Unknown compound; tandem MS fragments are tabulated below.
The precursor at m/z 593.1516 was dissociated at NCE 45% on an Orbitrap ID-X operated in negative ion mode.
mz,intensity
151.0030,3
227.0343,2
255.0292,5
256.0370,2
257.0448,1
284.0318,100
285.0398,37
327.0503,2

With [M-H]- as the ion type, we get M = 593.1516 + 1.0073 = 594.1589.
5 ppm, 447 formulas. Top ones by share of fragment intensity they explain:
C29H24F6N2O5 -0.1 ppm, 100%
C30H33Cl2FO7 +0.2 ppm, 100%
C27H30O15 +0.7 ppm, 100%
Parsimony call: C27H30O15 (+0.7 ppm, RDBE 13) beats C29H24F6N2O5, which covers the fragments equally but needs more heteroatom kinds.
What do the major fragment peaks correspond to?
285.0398 C15H9O6-, loss of C12H20O9
284.0318 C15H8O6-, loss of C12H21O9
255.0292 C14H7O5-, loss of C13H22O10
Biosynthetic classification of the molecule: Shikimates and Phenylpropanoids; Flavonoids; Flavonols
These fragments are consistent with Kaempferol 3-robinobioside, C27H30O15 (CC1OC(OCC2OC(Oc3c(-c4ccc(O)cc4)oc4cc(O)cc(O)c4c3=O)C(O)C(O)C2O)C(O)C(O)C1O).
